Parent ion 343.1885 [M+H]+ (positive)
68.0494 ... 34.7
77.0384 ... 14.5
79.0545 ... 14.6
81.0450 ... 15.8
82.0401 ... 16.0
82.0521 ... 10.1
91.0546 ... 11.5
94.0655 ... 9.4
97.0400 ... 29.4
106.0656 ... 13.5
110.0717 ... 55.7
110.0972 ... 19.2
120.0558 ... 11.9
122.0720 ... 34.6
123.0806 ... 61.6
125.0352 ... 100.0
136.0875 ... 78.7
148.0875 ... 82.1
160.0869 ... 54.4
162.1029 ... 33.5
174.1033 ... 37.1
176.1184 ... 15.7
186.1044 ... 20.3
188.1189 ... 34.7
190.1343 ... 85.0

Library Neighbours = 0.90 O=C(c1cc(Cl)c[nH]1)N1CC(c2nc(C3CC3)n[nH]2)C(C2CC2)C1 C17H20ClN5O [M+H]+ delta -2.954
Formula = C17H22N6O2
Smiles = Cn1c(C(=O)N2CC(c3nc(C4CC4)n[nH]3)C(C3CC3)C2)c[nH]c1=O
Instrument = Bruker timsTOF Pro 2
Collision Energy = 60 eV
Ccs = 184.8
